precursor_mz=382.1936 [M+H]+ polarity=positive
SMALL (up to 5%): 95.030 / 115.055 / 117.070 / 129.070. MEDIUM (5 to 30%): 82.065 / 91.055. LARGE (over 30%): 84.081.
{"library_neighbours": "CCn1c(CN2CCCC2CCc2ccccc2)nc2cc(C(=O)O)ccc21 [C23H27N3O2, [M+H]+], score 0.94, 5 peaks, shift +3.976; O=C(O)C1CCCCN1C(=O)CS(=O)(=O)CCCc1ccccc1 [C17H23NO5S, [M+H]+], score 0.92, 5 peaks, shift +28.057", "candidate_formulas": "C12H25F2N9OS (-2.0 ppm), C22H24FN3O2 (+2.8 ppm), C20H23F4N3 (+9.2 ppm); 61 CHNOPSFCl formulas within 10 ppm", "formula": "C22H24FN3O2", "fragments": "91.055 C7H7+, 84.081 C5H10N+, 82.065 C5H8N+", "groups": "tertiary amine; benzene ring; pyrrolidine; aryl fluoride", "smiles": "Fc1ccc(OCc2noc(CN3CCCC3CCc3ccccc3)n2)cc1", "instrument": "Bruker timsTOF Pro 2", "collision_energy": "60 eV", "ccs": "185.6"}
